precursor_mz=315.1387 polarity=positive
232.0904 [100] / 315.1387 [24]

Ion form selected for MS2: [M+H]+. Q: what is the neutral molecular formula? C15H18N6S. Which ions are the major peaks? 232.0904 C12H14N3S+. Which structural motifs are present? tertiary amine, benzene ring, piperazine. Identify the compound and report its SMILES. Cn1ncnc1CN1CCN(c2nsc3ccccc23)CC1. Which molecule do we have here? 3-{4-[(1-methyl-1H-1,2,4-triazol-5-yl)methyl]piperazin-1-yl}-1,2-benzothiazole. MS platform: Orbitrap ID-X. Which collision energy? NCE 20.
